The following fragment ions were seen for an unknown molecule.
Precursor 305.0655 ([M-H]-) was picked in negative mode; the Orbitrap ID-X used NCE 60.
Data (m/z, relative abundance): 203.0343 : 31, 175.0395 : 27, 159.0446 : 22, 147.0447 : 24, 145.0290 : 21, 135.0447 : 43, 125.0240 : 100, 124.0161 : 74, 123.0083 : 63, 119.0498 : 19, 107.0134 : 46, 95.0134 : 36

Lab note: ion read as [M-H]-, so M = 305.0655 + 1.0073 = 306.0728 Da.
Formula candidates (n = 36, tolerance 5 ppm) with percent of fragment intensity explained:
C9H15N4O6P -0.5 ppm, 100%
C15H14O7 -3.8 ppm, 100%
C13H13F3O5 +4.1 ppm, 94%
C11H10N6O5 +4.9 ppm, 100%
Candidate C15H14O7 preferred (-3.8 ppm, RDBE 9); candidates such as C11H10N6O5 achieve the same coverage only with more heteroatom kinds.
Reading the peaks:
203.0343 C11H7O4-, loss of C4H6O3
135.0447 C8H7O2-, loss of C7H6O5
125.0240 C6H5O3-, loss of C9H8O4
124.0161 C6H4O3-, loss of C9H9O4
123.0083 C6H3O3-, loss of C9H10O4
107.0134 C6H3O2-, loss of C9H10O5
95.0134 C5H3O2-, loss of C10H10O5
Annotated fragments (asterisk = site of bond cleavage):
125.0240 *c1ccc(O)c(O)c1O
124.0161 *c1ccc(O)c(O)c1O
123.0083 *c1ccc(O)c(O)c1O
95.0134 *C(=O)c1ccc(*)o1
Taken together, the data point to CCOC(=O)c1ccc(CC(=O)c2ccc(O)c(O)c2O)o1 (C15H14O7).
